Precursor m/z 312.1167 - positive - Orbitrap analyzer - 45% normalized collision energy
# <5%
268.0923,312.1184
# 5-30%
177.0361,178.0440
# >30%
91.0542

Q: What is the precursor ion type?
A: [M+H]+
Q: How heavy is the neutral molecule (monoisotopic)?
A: 311.1092
Q: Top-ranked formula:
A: C17H17N3OS
Q: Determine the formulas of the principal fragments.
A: 178.0440 C8H8N3S+; 91.0542 C7H7+
Q: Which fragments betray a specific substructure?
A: 91.0542 = benzyl/tropylium
Q: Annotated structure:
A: C(O)Cn1c(SCc2ccccc2)nnc1-c1ccccc1
